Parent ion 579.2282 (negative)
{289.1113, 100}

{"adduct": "[2M-H]-", "formula": "C14H15FN4O2", "instrument": "Bruker timsTOF Pro 2", "collision_energy": "20 eV", "ccs": "226.6"}
